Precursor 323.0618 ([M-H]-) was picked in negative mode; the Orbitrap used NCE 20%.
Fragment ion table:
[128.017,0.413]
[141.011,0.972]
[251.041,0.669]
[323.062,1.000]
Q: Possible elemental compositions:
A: C11H15F3N4S2 (+0.2 ppm), C7H12F4N4O6 (-0.7 ppm), C13H10F6N2O (-2.0 ppm), C15H17ClN2O2S (-2.6 ppm), C16H12N4O2S (+3.0 ppm); 49 CHNOPSFCl formulas within 5 ppm
Q: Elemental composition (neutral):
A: C15H17ClN2O2S
Q: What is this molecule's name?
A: 2-(4-chloro-2-methylphenoxy)-N-(4,5-dimethyl-1,3-thiazol-2-yl)propanamide
Q: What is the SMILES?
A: Cc1cc(Cl)ccc1OC(C)C(=O)Nc1nc(C)c(C)s1
